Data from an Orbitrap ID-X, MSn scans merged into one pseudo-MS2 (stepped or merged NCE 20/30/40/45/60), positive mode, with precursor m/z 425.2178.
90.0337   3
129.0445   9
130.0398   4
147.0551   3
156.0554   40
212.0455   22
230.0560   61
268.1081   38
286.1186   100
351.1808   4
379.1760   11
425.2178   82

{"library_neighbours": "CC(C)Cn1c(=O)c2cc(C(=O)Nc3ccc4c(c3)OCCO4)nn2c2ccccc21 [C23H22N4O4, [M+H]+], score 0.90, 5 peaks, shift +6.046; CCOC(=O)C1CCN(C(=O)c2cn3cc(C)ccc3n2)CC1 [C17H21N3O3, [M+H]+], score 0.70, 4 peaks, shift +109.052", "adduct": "[M+H]+", "formula": "C23H28N4O4", "fragments": "379.1760 C21H23N4O3+, 351.1808 C20H23N4O2+, 268.1081 C15H14N3O2+, 212.0455 C11H6N3O2+, 156.0554 C9H6N3+", "rdbe": "12", "smiles": "CCOC(=O)C1CCCN(C(=O)c2cc3c(=O)n(CC(C)C)c4ccccc4n3n2)C1", "name": "ETHYL 1-[5-(2-METHYLPROPYL)-4-OXO-4H,5H-PYRAZOLO[1,5-A]QUINOXALINE-2-CARBONYL]PIPERIDINE-3-CARBOXYLATE"}
